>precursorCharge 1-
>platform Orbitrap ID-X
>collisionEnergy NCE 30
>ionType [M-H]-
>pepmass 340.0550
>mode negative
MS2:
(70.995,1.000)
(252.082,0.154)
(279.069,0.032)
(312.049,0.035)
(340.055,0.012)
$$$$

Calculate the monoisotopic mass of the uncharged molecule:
341.0634
What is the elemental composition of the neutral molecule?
C17H12FN3O2S
How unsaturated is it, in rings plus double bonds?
13
What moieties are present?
amide, ketone, benzene ring, aryl fluoride
Resolved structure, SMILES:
c1cc(NC(=O)c2snnc2C)ccc1C(=O)c1ccc(F)cc1
